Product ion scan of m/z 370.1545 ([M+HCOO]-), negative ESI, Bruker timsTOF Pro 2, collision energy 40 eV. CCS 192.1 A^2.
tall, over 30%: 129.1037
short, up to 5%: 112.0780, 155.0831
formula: C16H24ClN3O2
smiles: CCCNC(=O)C(C)NC(=O)NC(CC)c1ccc(Cl)cc1
